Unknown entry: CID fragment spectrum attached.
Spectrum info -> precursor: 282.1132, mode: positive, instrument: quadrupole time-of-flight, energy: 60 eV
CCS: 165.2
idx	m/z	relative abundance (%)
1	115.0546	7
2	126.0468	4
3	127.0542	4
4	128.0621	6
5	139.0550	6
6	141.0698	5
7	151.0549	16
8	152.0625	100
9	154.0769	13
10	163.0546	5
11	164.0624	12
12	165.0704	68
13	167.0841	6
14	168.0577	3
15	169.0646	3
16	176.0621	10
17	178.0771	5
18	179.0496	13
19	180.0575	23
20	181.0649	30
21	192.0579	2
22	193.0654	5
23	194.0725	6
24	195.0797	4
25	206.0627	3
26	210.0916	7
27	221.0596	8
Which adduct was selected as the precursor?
[M+H]+
Monoisotopic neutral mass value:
281.1052
Determine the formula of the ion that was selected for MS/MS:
C17H16NO3+
The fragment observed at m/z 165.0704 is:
C13H9+
Suggest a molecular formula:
C17H15NO3
Rings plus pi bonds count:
11
Write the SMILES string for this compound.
C(=O)(NC)c1cc2cccc(-c3ccccc3OC)c2o1
